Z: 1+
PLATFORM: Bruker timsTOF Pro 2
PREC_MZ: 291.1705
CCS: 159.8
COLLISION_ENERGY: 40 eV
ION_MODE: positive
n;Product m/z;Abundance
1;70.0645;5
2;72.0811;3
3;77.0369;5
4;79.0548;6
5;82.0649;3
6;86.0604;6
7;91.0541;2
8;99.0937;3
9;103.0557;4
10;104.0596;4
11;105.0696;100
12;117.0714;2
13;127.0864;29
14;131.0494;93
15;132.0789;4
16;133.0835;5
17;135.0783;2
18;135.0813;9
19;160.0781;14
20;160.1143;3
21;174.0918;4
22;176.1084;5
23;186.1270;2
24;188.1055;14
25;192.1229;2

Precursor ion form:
[M+H]+
Write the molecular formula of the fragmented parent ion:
C16H23N2O3+
What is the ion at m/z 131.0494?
C9H7O+
Informative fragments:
77.0369 = phenyl
Elemental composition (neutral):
C16H22N2O3
Identify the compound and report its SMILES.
COCc1cccc(CC(=O)N2CCCNC(=O)C2C)c1
